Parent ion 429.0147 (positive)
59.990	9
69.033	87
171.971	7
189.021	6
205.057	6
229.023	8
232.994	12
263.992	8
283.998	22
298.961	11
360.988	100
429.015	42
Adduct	[M+H]+
Candidate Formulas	C17H12Cl2F2N4OS (-0.6 ppm), C12H9ClF4N6O3S (-1.7 ppm), C14H12ClF3N2O6S (+4.1 ppm); 167 CHNOPSFCl formulas within 5 ppm
Formula	C17H12Cl2F2N4OS
Smiles	O=C(Nc1ncc(-c2cc(C(F)F)nn2-c2c(Cl)cccc2Cl)s1)C1CC1
Name	BMS-3
Instrument	Orbitrap ID-X, MSn scans merged into one pseudo-MS2
Collision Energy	merged NCE 20/30/40/60
